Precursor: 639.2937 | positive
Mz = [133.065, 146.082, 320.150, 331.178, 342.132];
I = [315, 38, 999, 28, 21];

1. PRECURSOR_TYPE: [2M+H]+
2. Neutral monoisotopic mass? 319.1420
3. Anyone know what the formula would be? C17H21NO5
4. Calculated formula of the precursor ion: C34H43N2O10+
5. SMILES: O=C(O)CC1CN(C(=O)CC2OCCc3ccccc32)CCO1
6. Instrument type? Bruker timsTOF Pro 2
7. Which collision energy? 20/40/60 eV combined
8. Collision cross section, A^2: 239.9
